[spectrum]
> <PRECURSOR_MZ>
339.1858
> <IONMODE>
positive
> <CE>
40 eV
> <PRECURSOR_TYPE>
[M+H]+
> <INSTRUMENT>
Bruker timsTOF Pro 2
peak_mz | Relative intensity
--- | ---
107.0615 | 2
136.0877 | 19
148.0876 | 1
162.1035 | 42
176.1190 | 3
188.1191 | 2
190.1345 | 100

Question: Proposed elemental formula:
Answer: C16H26N4O2S
Question: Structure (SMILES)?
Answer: Cc1cc(C)nc(N2CCCC(S(=O)(=O)NC3CCCC3)C2)n1
